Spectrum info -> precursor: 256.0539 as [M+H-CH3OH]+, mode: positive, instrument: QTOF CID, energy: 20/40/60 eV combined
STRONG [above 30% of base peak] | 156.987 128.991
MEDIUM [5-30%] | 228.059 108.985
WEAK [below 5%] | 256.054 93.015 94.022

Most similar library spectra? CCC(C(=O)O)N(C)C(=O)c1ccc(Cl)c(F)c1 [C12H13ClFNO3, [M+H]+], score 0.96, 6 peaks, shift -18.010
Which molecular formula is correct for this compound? C13H15ClFNO3
Calculated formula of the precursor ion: C12H12ClFNO2+
Structural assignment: COC(=O)C(C)(C)CNC(=O)c1cccc(F)c1Cl
